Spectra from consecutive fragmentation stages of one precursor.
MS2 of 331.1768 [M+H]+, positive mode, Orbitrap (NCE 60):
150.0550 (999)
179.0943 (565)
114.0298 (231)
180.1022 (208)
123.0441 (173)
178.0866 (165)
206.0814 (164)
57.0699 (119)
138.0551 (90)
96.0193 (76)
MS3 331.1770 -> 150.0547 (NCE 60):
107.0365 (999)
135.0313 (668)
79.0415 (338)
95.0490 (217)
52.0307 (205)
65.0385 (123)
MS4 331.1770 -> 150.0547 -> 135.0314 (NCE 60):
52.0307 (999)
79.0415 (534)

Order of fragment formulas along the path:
C17H23N4O3+ -(C9H15N3O)-> C8H8NO2+ -(CH3)-> C7H5NO2+
FORMULA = C17H22N4O3
SMILES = CC(C)(C)n1cnc(C(=O)N2CC(C)Oc3ccc(OC)cc32)n1
